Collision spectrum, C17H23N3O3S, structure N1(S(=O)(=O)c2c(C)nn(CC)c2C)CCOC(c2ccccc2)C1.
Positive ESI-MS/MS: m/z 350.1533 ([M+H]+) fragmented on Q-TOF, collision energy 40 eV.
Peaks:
# mass/charge, abundance
91.055, 120
95.061, 251
96.069, 211
105.070, 117
109.077, 312
118.066, 121
124.100, 1000
132.081, 236
139.087, 569
141.012, 276
141.103, 153
144.081, 328
159.023, 184
164.107, 277
187.054, 853
350.154, 466
CCS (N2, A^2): 184.9
